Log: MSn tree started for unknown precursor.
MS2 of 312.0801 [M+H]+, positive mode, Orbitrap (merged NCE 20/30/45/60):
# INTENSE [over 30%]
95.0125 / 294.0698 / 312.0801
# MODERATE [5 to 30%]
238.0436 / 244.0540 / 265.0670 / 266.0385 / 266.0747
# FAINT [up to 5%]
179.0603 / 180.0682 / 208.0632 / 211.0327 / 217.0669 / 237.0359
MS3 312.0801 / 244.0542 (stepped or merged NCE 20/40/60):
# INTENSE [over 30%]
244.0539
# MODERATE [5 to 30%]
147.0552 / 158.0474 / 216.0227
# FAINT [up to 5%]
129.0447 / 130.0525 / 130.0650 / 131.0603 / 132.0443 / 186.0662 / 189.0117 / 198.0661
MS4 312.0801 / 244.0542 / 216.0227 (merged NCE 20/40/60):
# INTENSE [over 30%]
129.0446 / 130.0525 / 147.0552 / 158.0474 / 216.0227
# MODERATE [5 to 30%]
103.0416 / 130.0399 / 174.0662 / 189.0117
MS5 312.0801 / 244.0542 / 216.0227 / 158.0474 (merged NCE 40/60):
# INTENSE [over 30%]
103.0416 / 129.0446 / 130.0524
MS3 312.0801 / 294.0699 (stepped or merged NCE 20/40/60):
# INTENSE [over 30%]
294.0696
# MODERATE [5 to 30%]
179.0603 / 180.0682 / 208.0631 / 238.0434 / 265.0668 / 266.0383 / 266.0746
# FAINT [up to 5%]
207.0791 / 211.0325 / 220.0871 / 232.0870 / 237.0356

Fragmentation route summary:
C16H14N3O2S+, minus C4H4O gives C12H10N3OS+, minus C2H4 gives C10H6N3OS+
C16H14N3O2S+, minus H2O gives C16H12N3OS+
{"formula": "C16H13N3O2S", "smiles": "O=C(Nc1ccccc1-c1cn2c(n1)SCC2)c1ccco1"}
